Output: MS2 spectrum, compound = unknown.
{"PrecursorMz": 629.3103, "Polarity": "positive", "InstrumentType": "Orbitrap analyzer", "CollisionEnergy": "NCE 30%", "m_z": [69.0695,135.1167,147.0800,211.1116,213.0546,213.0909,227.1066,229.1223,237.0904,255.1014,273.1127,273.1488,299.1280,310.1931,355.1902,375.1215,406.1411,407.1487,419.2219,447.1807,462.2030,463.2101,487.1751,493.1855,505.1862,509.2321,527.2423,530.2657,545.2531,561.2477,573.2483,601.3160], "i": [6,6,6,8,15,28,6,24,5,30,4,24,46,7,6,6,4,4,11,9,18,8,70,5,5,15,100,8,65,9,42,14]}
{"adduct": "[M+H]+", "formula": "C38H44O8", "smiles": "C=C(C)C1CCC2(C)CC1c1c(O)c3c(c(CC=C(C)C)c1O2)OC12C(=CC4CC1C(C)(C)OC2(CC=C(C)C(=O)O)C4=O)C3=O", "name": "Gambogellic Acid", "main_family": "Clusiaceae"}
